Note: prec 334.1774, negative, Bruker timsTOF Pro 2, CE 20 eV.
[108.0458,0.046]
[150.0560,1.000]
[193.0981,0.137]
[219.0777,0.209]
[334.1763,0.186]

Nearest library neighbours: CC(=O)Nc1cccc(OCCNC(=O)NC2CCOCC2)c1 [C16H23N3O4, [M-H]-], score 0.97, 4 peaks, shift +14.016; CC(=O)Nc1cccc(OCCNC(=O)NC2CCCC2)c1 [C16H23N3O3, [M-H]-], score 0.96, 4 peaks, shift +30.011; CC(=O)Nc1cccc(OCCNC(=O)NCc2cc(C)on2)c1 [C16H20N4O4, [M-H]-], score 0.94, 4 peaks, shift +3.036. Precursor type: [M-H]-. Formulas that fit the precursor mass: C17H25N3O4 (+0.5 ppm), C14H26FN3O5 (-2.9 ppm), C12H25F4N3O3 (+4.4 ppm), C17H25F4NO (-7.6 ppm), C13H21N9O2 (+8.5 ppm); 27 CHNOPSFCl formulas within 10 ppm. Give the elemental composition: C17H25N3O4. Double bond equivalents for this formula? 7. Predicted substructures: amide; alcohol; urea; benzene ring. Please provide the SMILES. CC(=O)Nc1cccc(OCCNC(=O)NC2CCC(O)CC2)c1.
